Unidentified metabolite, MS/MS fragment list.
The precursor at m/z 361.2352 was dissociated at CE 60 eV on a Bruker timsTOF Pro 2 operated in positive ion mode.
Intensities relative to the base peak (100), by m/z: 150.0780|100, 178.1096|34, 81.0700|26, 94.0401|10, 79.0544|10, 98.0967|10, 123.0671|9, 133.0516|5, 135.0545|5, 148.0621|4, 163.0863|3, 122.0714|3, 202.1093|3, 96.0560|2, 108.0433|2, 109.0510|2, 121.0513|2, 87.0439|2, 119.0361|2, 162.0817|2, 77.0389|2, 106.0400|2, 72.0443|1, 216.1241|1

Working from [M+H]+: M = 361.2352 - 1.0073 = 360.2279 Da.
The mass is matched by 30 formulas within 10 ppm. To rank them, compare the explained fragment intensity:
C18H28N6O2 +1.5 ppm, 99%
C15H29FN6O3 -1.6 ppm, 93%
C16H33N4O3P -3.1 ppm, 93%
C16H27F3N6 +8.3 ppm, 92%
C13H26F2N10 -8.5 ppm, 92%
Formula C18H28N6O2 matches the most product ion signal (+1.5 ppm, 8 rings plus double bonds).
Assigned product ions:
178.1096 C8H12N5+, loss of C10H17NO2
150.0780 C6H8N5+, loss of C12H21NO2
148.0621 C6H6N5+, loss of C12H23NO2
133.0516 C6H5N4+, loss of C12H24N2O2
98.0967 C6H12N+, loss of C12H17N5O2
81.0700 C6H9+, loss of C12H20N6O2
79.0544 C6H7+, loss of C12H22N6O2
Bond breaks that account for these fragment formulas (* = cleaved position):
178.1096 *N(C)c1ncnc2c1ncn2CC
150.0780 *N(C)c1ncnc2c1ncn2*
148.0621 *N(C)c1ncnc2c1ncn2*
133.0516 *Cn1cnc2c(*)ncnc21
Identity: N-{4-[(9-ethyl-9H-purin-6-yl)(methyl)amino]cyclohexyl}-3-methoxypropanamide, C18H28N6O2, structure CCn1cnc2c(N(C)C3CCC(NC(=O)CCOC)CC3)ncnc21.
